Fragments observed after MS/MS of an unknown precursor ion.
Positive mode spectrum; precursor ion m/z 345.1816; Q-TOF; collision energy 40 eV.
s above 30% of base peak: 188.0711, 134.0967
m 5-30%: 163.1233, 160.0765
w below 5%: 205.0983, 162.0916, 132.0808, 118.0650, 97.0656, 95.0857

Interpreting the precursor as [M+H]+ gives M = 345.1816 - 1.0073, i.e. 344.1743 Da.
Against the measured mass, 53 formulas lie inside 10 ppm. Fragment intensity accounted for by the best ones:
C12H24N8O2S +0.1 ppm, 100%
C19H24N2O4 +2.1 ppm, 100%
C17H21FN6O -5.1 ppm, 98%
Parsimony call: C19H24N2O4 (+2.1 ppm, RDBE 9) beats C12H24N8O2S, which covers the fragments equally but needs more heteroatom kinds.
Fragment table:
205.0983 C11H13N2O2+, loss of C8H12O2
188.0711 C11H10NO2+, loss of C8H15NO2
163.1233 C10H15N2+, loss of C9H10O4
162.0916 C10H12NO+, loss of C9H13NO3
160.0765 C10H10NO+, loss of C9H15NO3
134.0967 C9H12N+, loss of C10H13NO4
118.0650 C8H8N+, loss of C11H17NO4
The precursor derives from N-{1,8-dioxaspiro[4.5]decan-4-yl}-1-methyl-2-oxo-1,2,3,4-tetrahydroquinoline-6-carboxamide (C19H24N2O4), SMILES CN1C(=O)CCc2cc(C(=O)NC3CCOC34CCOCC4)ccc21.
